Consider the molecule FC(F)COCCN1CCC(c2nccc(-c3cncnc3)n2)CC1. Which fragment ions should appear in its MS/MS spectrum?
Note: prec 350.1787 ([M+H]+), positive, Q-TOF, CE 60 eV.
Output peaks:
225.1139 42
211.0969 24
210.0895 57
209.0827 100
197.0827 75
196.0753 60
170.0712 31
169.0645 53
